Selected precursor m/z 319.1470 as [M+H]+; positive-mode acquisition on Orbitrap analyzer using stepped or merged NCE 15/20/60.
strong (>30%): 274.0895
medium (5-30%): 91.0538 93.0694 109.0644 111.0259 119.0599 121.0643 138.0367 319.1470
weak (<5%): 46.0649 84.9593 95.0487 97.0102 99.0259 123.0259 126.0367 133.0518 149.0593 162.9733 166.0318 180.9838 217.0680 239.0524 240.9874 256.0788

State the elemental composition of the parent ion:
C17H23N2O2S+
Assign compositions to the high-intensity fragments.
274.0895 C15H16NO2S+, 138.0367 C7H8NS+, 126.0367 C6H8NS+, 121.0643 C8H9O+, 111.0259 C6H7S+, 109.0644 C7H9O+, 93.0694 C7H9+, 91.0538 C7H7+
What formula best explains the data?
C17H22N2O2S
Report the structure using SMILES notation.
Cc1ccccc1OCC(=O)NCC(c1cccs1)N(C)C
